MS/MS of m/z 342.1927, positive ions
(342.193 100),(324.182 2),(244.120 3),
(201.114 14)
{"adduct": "[M+H]+", "neutral_mass": "341.1852", "candidate_formulas": "C10H25ClFN9O (-0.1 ppm), C18H23N5O2 (+0.7 ppm), C15H27ClF3N3 (+2.5 ppm), C13H24ClN9 (+3.2 ppm); 16 CHNOPSFCl formulas within 5 ppm", "formula": "C18H23N5O2", "fragments": "244.120 C12H14N5O+, 201.114 C11H13N4+", "groups": "alcohol, urea, benzene ring", "smiles": "c1cccc(-c2nnc3n2CCN(C(=O)NC2CCC(O)CC2)C3)c1", "name": "3-phenyl-N-[(1r,4r)-4-hydroxycyclohexyl]-5H,6H,7H,8H-[1,2,4]triazolo[4,3-a]pyrazine-7-carboxamide", "instrument": "Orbitrap ID-X", "collision_energy": "NCE 20"}
